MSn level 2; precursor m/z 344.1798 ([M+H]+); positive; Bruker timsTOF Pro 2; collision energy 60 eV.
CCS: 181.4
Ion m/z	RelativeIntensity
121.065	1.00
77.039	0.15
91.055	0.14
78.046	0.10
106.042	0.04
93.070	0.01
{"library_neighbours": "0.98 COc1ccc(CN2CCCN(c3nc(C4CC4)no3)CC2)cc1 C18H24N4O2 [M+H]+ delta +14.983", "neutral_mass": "343.1718", "formula": "C19H25N3OS", "fragments": "121.065 C8H9O+, 91.055 C7H7+, 78.046 C6H6+, 77.039 C6H5+", "smiles": "COc1ccc(CN(Cc2nccs2)C2CC23CCNCC3)cc1", "name": "N-[(4-methoxyphenyl)methyl]-N-[(1,3-thiazol-2-yl)methyl]-6-azaspiro[2.5]octan-1-amine"}
